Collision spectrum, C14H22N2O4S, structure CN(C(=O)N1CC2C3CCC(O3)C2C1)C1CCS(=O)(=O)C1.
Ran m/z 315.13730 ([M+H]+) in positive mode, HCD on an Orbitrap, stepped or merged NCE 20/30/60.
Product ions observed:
over 30%	79.05401 [C6H7+], 166.08640 [C9H12NO2+]
5 to 30%	55.05406 [C4H7+], 67.05398 [C5H7+], 95.08536 [C7H11+], 138.09139 [C8H12NO+], 184.09706, 315.13807 [C14H23N2O4S+]
up to 5%	44.04949 [C2H6N+], 81.06970 [C6H9+], 93.06968 [C7H9+], 95.04892 [C6H7O+], 105.06972 [C8H9+], 119.01605 [C4H7O2S+], 176.03785 [C6H10NO3S+]
